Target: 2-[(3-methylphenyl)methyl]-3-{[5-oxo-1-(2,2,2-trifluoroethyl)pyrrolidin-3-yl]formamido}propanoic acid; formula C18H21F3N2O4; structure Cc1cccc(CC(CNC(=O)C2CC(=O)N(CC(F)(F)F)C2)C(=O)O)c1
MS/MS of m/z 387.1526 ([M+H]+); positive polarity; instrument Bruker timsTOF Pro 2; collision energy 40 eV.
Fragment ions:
91.055:7 115.055:2 116.063:3 129.070:3 131.086:26 147.081:4 159.081:100 166.048:3
CCS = 178.4
